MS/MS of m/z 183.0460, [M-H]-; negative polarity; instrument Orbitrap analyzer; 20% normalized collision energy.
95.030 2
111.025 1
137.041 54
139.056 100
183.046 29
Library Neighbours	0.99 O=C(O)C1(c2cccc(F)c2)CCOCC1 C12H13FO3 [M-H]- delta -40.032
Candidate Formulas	C6H14Cl2N2 (-0.7 ppm), C5H8N6S (+0.9 ppm), C9H9FO3 (-1.6 ppm), C4H10ClFN4O (+3.0 ppm), C12H8O2 (+4.6 ppm); 6 CHNOPSFCl formulas within 5 ppm
Formula	C9H9FO3
Fragments	139.056 C8H8FO-; 137.041 C8H6FO-
Rdbe	5
Smiles	CC(O)(C(=O)O)c1ccc(F)cc1
